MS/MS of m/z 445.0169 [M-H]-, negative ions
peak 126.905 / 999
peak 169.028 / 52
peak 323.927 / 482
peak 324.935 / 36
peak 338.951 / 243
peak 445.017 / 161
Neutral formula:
C18H15IN4O2
Which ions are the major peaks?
338.951 C11H6IN3O2-; 323.927 C10H3IN3O2-; 126.905 I-
Any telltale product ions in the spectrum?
126.905 = iodide
Key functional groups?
methoxy, benzene ring, pyridine, imidazole
What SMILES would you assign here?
COc1cc2c(cc1I)ncc1[nH]c(=O)n(C(C)c3ccccn3)c12
MS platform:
Orbitrap ID-X, MSn scans merged into one pseudo-MS2
Which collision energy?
stepped or merged NCE 20/40/45/60
